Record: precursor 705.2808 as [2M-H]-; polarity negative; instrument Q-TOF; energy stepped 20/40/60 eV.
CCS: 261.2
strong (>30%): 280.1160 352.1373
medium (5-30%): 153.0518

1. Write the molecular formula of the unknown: C18H21F2NO4
2. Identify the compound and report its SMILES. N(CCC(=O)O)(C(=O)C1CC1c1ccc(F)c(F)c1)C1CCOCC1
